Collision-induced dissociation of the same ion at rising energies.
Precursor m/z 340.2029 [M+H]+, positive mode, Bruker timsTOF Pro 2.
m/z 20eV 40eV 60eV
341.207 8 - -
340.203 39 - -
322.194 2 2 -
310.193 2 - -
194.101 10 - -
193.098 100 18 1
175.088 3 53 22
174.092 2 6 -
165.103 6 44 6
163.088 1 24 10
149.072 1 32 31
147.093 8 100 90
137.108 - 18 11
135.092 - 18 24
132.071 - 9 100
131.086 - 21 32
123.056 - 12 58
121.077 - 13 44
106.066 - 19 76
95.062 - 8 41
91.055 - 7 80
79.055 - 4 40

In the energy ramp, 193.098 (C10H13N2O2+) starts as the base peak and 132.071 (C8H8N2+) ends as it.
{"formula": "C20H25N3O2", "smiles": "CC1c2ccccc2CCN1C(=O)c1cn(C)nc1C1CCOCC1"}
